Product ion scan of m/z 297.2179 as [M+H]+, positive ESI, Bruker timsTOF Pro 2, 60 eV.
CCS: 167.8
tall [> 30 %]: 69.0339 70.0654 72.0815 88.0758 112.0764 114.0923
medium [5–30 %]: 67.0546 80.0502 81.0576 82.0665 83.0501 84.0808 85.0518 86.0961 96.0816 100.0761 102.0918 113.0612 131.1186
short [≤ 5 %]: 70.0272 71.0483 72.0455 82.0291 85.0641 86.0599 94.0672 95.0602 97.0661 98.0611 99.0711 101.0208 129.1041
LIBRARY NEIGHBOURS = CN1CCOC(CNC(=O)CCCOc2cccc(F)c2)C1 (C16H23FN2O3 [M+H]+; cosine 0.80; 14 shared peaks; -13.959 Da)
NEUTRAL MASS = 296.2100
CANDIDATE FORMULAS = C9H28N8OS (-0.2 ppm), C13H29FN2O4 (-1.7 ppm), C16H28N2O3 (+2.1 ppm), C14H25FN6 (-6.2 ppm), C16H28F4 (-7.1 ppm); 10 CHNOPSFCl formulas within 10 ppm
FORMULA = C16H28N2O3
DIAGNOSTIC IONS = 100.0761 = methylene-morpholinium
NAME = N-(cyclopropylmethyl)-2-methyl-N-[(4-methylmorpholin-2-yl)methyl]oxolane-3-carboxamide
SMILES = CC1OCCC1C(=O)N(CC1CC1)CC1CN(C)CCO1
